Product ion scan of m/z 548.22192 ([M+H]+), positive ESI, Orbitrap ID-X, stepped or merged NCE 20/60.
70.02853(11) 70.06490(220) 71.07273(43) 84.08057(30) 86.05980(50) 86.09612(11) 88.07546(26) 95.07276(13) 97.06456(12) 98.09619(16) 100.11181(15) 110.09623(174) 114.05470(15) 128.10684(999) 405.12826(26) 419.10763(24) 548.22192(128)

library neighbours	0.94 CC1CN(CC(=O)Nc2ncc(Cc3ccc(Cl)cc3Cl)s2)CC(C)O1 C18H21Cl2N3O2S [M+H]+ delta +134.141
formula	C30H33N3O5S
precursor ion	C30H34N3O5S+
fragments	128.10684 C7H14NO+; 110.09623 C7H12N+; 86.05980 C4H8NO+; 71.07273 C4H9N+; 70.06490 C4H8N+
smiles	CC1CN(CC(=O)Nc2ccc3c(c2)Cc2cccc(-c4cc(=O)cc(N5CCOCC5)o4)c2S3)CC(C)O1
